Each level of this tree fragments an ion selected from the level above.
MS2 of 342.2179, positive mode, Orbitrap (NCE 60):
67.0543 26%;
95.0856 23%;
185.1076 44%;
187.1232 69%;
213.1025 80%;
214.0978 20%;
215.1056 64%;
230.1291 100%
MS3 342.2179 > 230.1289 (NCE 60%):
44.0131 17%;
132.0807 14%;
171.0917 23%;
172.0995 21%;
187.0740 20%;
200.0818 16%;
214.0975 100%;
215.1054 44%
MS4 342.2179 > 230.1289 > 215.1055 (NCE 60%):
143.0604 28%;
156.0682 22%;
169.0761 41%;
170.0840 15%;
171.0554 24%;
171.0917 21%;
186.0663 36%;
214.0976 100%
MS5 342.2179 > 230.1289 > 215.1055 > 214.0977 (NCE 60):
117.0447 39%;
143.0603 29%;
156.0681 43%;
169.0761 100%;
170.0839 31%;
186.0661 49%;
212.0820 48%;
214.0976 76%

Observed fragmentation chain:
C20H28N3O2+ -(C7H12O)-> C13H16N3O+ -(CH3)-> C12H13N3O+ -(H)-> C12H12N3O+
{"adduct": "[M+H]+", "formula": "C20H27N3O2", "smiles": "c1cc2nc(CC)c(CC)nc2cc1C(=O)NC1CCC(CO)CC1", "name": "2,3-diethyl-N-[(1s,4s)-4-(hydroxymethyl)cyclohexyl]quinoxaline-6-carboxamide"}
